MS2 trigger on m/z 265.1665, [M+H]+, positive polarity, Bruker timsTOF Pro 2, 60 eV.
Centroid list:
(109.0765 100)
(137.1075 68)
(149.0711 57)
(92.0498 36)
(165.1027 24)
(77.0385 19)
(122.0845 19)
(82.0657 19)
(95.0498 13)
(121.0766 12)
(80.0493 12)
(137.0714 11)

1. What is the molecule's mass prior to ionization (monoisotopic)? 264.1586
2. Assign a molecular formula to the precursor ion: C13H21N4O2+
3. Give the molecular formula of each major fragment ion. 165.1027 C9H13N2O+; 149.0711 C8H9N2O+; 137.1075 C8H13N2+; 122.0845 C7H10N2+; 109.0765 C6H9N2+
4. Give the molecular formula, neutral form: C13H20N4O2
5. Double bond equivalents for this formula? 6
6. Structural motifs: urea
7. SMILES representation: C=CCNC(=O)NCc1c(CC)c(CC)n[nH]c1=O
